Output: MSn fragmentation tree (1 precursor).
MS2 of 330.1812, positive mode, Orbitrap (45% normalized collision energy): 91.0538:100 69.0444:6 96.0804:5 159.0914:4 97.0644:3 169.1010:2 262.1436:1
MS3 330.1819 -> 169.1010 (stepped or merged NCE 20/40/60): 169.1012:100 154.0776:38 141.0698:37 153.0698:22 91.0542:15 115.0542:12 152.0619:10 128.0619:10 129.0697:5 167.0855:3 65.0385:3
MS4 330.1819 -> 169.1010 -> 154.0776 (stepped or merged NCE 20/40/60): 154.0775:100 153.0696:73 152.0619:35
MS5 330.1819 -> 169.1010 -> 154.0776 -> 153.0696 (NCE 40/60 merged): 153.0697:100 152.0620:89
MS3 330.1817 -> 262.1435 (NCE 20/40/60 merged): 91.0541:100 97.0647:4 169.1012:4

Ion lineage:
C18H24N3O3+ -(C3H4N2)-> C15H20NO3+
Adduct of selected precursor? [M+H]+. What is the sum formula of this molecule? C18H23N3O3. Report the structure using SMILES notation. O=C(COCc1ccccc1)NC1CC(Cn2ccnc2)CC1O.
